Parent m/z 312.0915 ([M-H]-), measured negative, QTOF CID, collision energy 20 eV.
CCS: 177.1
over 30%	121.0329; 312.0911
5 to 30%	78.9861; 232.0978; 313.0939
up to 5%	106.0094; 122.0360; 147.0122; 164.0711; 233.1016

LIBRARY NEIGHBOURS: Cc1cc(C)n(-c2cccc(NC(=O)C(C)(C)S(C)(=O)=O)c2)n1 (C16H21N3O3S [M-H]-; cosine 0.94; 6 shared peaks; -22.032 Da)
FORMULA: C14H19NO5S
FRAGMENTS: 232.0978 C13H14NO3-, 121.0329 C4H9O2S-, 106.0094 C3H6O2S-, 78.9861 CH3O2S-
RDBE: 6
GROUPS: ester, amide, sulfone, methoxy, benzene ring
SMILES: COC(=O)c1ccc(NC(=O)C(C)(C)S(C)(=O)=O)cc1C
